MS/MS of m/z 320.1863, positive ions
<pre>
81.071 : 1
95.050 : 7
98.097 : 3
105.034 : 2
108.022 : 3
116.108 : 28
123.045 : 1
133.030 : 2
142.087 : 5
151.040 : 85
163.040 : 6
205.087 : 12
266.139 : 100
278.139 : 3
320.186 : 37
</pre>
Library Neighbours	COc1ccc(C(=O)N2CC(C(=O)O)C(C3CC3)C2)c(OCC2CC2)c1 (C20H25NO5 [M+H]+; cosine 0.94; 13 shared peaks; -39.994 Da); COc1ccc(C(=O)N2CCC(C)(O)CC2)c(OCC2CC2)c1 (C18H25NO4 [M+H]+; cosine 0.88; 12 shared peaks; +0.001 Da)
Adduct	[M+H]+
Candidate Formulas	C18H25NO4 (+2.1 ppm), C16H27F2NOS (+2.8 ppm), C11H22FN7O3 (+6.9 ppm), C18H26ClN3 (-7.8 ppm); 20 CHNOPSFCl formulas within 10 ppm
Formula	C18H25NO4
Fragments	266.139 C14H20NO4+, 151.040 C8H7O3+, 116.108 C6H14NO+
Smiles	COc1ccc(C(=O)N2CCC(CO)CC2)c(OCC2CC2)c1
Name	{1-[2-(cyclopropylmethoxy)-4-methoxybenzoyl]piperidin-4-yl}methanol
Instrument	Bruker timsTOF Pro 2
Collision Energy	stepped 20/40/60 eV
Ccs	179.1
